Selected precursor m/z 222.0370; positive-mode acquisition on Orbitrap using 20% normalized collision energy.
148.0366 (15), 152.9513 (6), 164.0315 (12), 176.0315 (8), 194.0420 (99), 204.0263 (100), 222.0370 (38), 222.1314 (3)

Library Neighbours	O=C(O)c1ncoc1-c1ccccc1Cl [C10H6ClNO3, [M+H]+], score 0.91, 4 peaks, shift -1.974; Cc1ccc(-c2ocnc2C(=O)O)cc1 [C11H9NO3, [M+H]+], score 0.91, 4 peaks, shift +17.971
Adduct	[M+H]+
Neutral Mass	221.0300
Formula	C8H6F3NO3
Smiles	O=C(O)Cn1cc(C(F)(F)F)ccc1=O
